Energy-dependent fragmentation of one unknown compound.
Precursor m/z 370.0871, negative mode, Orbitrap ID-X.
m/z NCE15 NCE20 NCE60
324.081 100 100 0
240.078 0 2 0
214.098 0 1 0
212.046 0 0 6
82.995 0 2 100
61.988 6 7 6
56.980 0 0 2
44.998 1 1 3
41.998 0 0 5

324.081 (C17H14N3O2S-) dominates at low energy and 82.995 (C4H3S-) at high energy.
{"adduct": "[M+HCOO]-", "fragments": "324.081 C17H14N3O2S-, 82.995 C4H3S-", "formula": "C17H15N3O2S", "smiles": "CCOc1ccc(-c2cccc(NC(=O)c3cccs3)c2)nn1"}
